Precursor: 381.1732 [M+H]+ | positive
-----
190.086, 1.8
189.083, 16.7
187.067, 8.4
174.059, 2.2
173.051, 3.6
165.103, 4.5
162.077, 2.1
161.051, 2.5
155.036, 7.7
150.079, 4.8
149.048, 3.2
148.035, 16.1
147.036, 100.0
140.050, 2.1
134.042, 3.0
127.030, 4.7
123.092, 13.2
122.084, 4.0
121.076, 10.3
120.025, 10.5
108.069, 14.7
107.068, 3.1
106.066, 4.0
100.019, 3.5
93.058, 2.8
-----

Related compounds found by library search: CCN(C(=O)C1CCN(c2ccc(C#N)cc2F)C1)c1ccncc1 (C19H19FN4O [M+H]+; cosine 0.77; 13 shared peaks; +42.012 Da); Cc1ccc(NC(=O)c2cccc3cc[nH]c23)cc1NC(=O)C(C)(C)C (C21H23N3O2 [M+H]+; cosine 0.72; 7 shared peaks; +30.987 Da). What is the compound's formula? C21H21FN4O2. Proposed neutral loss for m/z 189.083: C10H12N2O2. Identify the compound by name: 1-(4-cyano-2-fluorophenyl)-N-(4-acetamidophenyl)-N-methylpyrrolidine-3-carboxamide. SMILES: CC(=O)Nc1ccc(N(C)C(=O)C2CCN(c3ccc(C#N)cc3F)C2)cc1. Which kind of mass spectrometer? Bruker timsTOF Pro 2. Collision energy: 60 eV. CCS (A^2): 201.0.
